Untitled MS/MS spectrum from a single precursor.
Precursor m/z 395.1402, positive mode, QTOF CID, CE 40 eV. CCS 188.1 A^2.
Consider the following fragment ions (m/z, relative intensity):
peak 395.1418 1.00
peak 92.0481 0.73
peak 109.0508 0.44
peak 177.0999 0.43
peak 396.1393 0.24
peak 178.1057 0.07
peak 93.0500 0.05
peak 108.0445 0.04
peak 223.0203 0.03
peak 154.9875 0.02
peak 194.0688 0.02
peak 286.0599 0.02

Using [M+Na]+, the arithmetic 395.1402 - 22.9892 gives 372.1510 Da for M.
Against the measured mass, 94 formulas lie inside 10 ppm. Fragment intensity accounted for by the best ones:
C20H24N2O3S +0.6 ppm, 89%
C10H22F2N8O3S +1.7 ppm, 88%
C17H25FN2O4S -2.5 ppm, 88%
C14H25N6O2PS +3.4 ppm, 89%
Rather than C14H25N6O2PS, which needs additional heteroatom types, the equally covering C20H24N2O3S is selected (+0.6 ppm, RDBE 10).
Main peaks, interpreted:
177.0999 C8H14N2NaO+, loss of C12H10O2S
109.0508 C4H8NNaO+, loss of C16H16NO2S
108.0445 C6H6NO+, loss of C14H18NNaO2S
92.0481 C4H7NNa+, loss of C16H17NO3S
The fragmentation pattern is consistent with CCCNC(=O)C1CCCN1S(=O)(=O)c1ccccc1-c1ccccc1, formula C20H24N2O3S.
